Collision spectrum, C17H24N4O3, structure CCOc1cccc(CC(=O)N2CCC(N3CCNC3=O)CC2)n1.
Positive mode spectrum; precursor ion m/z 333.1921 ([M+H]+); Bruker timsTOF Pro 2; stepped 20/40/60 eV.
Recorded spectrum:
strong (>30%): 80.0496 136.0763 164.0714 170.1294 333.1925
medium (5-30%): 84.0809 108.0448 136.0397
CCS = 175.7
